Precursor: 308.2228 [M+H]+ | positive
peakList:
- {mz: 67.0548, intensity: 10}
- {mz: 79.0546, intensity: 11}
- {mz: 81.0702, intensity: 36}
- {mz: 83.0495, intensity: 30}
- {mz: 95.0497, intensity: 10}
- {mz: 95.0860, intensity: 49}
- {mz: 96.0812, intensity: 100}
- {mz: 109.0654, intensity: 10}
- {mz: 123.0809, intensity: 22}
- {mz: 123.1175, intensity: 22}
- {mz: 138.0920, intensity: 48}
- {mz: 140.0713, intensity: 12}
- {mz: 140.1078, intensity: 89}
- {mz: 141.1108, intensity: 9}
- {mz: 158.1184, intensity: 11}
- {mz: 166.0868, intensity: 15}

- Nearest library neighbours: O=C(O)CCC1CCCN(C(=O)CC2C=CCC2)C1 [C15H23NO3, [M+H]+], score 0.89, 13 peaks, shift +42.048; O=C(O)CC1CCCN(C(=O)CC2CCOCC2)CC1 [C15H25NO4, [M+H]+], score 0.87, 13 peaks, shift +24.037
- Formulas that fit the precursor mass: C11H29N7OS (+0.3 ppm), C15H30FNO4 (-1.2 ppm), C18H29NO3 (+2.5 ppm), C15H33NO3S (-8.4 ppm); 10 CHNOPSFCl formulas within 10 ppm
- Predicted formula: C18H29NO3
- MS2 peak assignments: 140.1078 C8H14NO+, 138.0920 C8H12NO+, 123.1175 C9H15+, 123.0809 C8H11O+, 96.0812 C6H10N+, 95.0860 C7H11+, 83.0495 C5H7O+, 81.0702 C6H9+
- Structure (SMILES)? CC(C)=CC1C(C(=O)N2CCCC(CCC(=O)O)C2)C1(C)C
- Instrument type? Bruker timsTOF Pro 2
- Which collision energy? 40 eV
- Collision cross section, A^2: 177.7
